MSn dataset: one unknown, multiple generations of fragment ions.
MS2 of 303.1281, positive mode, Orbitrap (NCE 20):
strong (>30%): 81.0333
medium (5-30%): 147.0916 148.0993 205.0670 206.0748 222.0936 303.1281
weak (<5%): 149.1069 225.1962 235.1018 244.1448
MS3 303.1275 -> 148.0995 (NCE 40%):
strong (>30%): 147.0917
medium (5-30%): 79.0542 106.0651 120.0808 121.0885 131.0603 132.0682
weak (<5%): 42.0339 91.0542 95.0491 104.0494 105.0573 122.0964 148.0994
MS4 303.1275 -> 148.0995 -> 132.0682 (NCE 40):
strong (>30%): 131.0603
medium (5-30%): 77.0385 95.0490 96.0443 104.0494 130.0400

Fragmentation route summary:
C15H19N4OS+ -(C6H7N2OS)-> C9H12N2+ -(CH4)-> C8H8N2+
1. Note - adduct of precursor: [M+H]+
2. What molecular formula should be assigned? C15H18N4OS
3. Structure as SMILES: CN(C)c1ccc(C=NNC(=S)NCc2ccco2)cc1
